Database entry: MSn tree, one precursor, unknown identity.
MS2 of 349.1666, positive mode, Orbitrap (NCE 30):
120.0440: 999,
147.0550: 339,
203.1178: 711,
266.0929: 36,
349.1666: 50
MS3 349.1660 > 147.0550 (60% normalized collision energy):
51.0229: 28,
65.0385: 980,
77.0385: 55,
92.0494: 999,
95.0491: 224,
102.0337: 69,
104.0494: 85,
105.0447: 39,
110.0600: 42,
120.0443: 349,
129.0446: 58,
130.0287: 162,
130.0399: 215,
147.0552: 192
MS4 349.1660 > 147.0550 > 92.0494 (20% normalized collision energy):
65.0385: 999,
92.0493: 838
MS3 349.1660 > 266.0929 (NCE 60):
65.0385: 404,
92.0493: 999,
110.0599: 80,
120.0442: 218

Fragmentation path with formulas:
C20H21N4O2+ -(C12H14N2O)-> C8H7N2O+ -(C2HNO)-> C6H6N+
Adduct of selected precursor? [M+H]+
Which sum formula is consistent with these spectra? C20H20N4O2
Molecular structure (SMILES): Cc1ccncc1C(=O)N1CCC(n2cnc3ccccc3c2=O)CC1
